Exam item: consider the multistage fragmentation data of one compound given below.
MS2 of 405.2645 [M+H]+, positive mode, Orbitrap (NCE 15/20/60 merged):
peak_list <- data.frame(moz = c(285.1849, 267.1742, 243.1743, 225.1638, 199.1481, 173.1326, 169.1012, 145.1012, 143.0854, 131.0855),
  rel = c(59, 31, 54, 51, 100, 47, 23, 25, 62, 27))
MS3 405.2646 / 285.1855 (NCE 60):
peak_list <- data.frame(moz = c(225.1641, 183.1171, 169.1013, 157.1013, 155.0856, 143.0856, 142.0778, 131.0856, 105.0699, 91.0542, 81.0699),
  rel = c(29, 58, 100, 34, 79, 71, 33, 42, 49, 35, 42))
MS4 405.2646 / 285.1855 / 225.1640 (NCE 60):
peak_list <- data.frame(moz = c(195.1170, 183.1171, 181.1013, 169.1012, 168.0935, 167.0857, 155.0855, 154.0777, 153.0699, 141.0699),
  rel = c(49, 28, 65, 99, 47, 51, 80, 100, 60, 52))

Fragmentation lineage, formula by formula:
C24H37O5+, minus C5H12O3 gives C19H25O2+, minus C2H4O2 gives C17H21+
1. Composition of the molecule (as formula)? C24H36O5
2. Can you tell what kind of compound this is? Delta valerolactones
3. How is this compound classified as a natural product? Polyketides > Cyclic polyketides > Monacolins and Monacolin derivatives
4. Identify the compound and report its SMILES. CCC(C)C(=O)OC1CC(C)C=C2C=CC(C)C(CCC3CC(O)CC(=O)O3)C21
5. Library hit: lovastatin
6. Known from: Aspergillus terreus, Monascus ruber, Monascus purpureus and others
